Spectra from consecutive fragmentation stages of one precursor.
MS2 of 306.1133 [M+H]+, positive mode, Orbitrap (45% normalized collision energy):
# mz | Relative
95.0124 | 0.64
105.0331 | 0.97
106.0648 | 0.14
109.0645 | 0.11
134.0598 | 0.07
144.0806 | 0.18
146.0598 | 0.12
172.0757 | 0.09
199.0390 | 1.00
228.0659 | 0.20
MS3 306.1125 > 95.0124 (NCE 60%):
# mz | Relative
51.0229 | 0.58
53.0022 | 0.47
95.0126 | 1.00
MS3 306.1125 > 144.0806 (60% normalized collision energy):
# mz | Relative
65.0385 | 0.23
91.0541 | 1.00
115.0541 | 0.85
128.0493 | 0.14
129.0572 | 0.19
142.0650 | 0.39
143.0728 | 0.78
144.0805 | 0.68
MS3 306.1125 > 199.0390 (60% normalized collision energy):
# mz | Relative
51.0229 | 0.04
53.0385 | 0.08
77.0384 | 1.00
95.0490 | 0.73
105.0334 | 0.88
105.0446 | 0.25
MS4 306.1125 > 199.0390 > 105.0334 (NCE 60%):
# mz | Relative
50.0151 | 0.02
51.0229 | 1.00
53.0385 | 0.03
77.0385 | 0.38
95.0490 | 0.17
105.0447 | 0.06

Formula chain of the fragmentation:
C19H16NO3+ -(C14H13NO)-> C5H3O2+
C19H16NO3+ -(C9H6O3)-> C10H10N+
C19H16NO3+ -(C7H9N)-> C12H7O3+ -(C5H2O2)-> C7H5O+
Question: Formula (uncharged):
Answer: C19H15NO3
Question: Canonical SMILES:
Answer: c1(C(=O)Nc2cccc(C)c2)ccc(C(=O)c2ccccc2)o1
